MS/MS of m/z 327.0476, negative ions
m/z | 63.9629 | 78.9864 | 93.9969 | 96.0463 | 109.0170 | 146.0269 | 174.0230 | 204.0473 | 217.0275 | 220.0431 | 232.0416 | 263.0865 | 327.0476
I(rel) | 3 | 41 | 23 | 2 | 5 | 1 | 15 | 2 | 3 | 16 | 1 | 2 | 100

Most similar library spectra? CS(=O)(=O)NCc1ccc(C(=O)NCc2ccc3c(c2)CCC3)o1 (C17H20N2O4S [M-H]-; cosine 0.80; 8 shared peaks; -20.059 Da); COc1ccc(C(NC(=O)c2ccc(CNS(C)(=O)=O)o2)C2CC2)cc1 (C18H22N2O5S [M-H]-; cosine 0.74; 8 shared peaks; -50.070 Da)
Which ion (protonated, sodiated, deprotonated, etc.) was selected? [M-H]-
Assigned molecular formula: C13H16N2O4S2
Determine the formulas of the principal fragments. 220.0431 C11H10NO2S-; 174.0230 C6H8NO3S-; 109.0170 C5H3NO2-; 93.9969 CH4NO2S-; 78.9864 CH3O2S-
Q: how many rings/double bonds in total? 7
Annotation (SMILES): c1(CNC(=O)c2ccc(CNS(C)(=O)=O)o2)ccc(C)s1
Structure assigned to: 5-(methanesulfonamidomethyl)-N-[(5-methylthiophen-2-yl)methyl]furan-2-carboxamide
Instrument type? Bruker timsTOF Pro 2
Energy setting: 20 eV
Collision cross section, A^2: 180.3
